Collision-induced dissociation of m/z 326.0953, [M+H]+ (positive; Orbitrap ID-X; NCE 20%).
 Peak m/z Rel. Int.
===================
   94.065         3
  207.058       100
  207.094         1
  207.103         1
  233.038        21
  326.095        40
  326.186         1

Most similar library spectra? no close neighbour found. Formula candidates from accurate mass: C14H19ClF3NS (+0.4 ppm), C17H15N3O2S (-1.5 ppm), C8H17FN7O2PS (-1.8 ppm), C10H18ClFN5O2P (+2.9 ppm); 33 CHNOPSFCl formulas within 5 ppm. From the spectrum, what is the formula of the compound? C17H15N3O2S. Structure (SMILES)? c1(-c2csc(NC(=O)Nc3ccccc3)n2)ccc(OC)cc1. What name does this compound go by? 1-(4-(4-methoxyphenyl)thiazol-2-yl)-3-phenylurea.
